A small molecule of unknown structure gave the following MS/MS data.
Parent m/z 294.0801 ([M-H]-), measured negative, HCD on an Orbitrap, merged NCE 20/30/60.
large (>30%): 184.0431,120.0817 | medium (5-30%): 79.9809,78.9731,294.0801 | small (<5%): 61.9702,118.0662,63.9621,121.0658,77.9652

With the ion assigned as [M-H]-, the free molecule has mass 294.0801 + 1.0073 = 295.0874.
15 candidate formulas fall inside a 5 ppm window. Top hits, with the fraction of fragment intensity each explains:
C9H18ClN5O2S +1.4 ppm, 100%
C15H10FN5O +1.5 ppm, 84%
C14H17NO4S -1.5 ppm, 100%
C8H18N5O3PS +2.0 ppm, 100%
C11H15F2NO6 +2.1 ppm, 84%
Candidate C14H17NO4S preferred (-1.5 ppm, RDBE 7); candidates such as C9H18ClN5O2S achieve the same coverage only with more heteroatom kinds.
Main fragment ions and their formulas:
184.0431 C8H10NO2S-, loss of C6H6O2
79.9809 H2NO2S-, loss of C14H14O2
78.9731 HNO2S-, loss of C14H15O2
Substructures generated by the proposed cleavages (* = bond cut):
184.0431 *NS(=O)(=O)c1ccc(C)c(C)c1
79.9809 *NS(*)(=O)=O
78.9731 *NS(*)(=O)=O
Conclusion: 4-(3,4-dimethylbenzenesulfonamido)cyclopent-2-ene-1-carboxylic acid, C14H17NO4S, Cc1ccc(S(=O)(=O)NC2C=CC(C(=O)O)C2)cc1C.
